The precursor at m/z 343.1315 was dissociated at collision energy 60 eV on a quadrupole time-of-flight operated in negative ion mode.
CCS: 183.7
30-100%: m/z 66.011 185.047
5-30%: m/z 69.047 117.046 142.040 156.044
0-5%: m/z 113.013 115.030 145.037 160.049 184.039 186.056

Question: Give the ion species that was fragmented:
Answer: [M-H]-
Question: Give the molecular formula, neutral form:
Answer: C19H16N6O
Question: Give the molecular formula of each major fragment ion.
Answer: 186.056 C9H6N4O-; 185.047 C9H5N4O-; 117.046 C7H5N2-
Question: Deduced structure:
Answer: CCn1c(=O)c2ccccc2n2c(CNc3ccc(C#N)cc3)nnc12
